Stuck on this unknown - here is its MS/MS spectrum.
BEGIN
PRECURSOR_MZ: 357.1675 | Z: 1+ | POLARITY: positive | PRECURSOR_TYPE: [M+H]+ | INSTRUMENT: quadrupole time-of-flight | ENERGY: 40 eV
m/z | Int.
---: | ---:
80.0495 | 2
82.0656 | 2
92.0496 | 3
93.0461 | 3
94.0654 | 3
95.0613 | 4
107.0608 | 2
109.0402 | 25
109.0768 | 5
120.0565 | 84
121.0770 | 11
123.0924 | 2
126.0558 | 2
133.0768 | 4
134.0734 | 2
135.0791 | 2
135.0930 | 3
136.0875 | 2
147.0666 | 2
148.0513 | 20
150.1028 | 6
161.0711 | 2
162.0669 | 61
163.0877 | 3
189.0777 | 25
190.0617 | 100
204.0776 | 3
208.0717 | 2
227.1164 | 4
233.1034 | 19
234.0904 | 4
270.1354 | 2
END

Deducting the [M+H]+ adduct from the precursor gives 357.1675 - 1.0073 = 356.1602 Da.
67 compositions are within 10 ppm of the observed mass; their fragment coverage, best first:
C14H21FN6O4 -1.7 ppm, 100%
C15H25N4O4P -3.1 ppm, 99%
C17H20N6O3 +1.5 ppm, 98%
C11H21N10O2P +4.4 ppm, 98%
Coverage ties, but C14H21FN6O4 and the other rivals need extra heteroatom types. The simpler C17H20N6O3 is right (+1.5 ppm; RDBE 11).
Main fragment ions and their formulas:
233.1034 C11H13N4O2+, loss of C6H8N2O
190.0617 C9H8N3O2+, loss of C8H13N3O
189.0777 C9H9N4O+, loss of C8H12N2O2
162.0669 C8H8N3O+, loss of C9H13N3O2
150.1028 C8H12N3+, loss of C9H9N3O3
148.0513 C7H6N3O+, loss of C10H15N3O2
121.0770 C7H9N2+, loss of C10H12N4O3
120.0565 C6H6N3+, loss of C11H15N3O3
109.0402 C5H5N2O+, loss of C12H16N4O2
Interpreted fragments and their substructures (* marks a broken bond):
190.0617 *C(=O)c1nc(-c2cnn(C)c2)oc1C
162.0669 *c1nc(-c2cnn(C)c2)oc1C
109.0402 *OC(*)c1cnn(C)c1
We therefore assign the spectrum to Cc1oc(-c2cnn(C)c2)nc1C(=O)N1CCOC(c2cnn(C)c2)C1, a compound of formula C17H20N6O3.
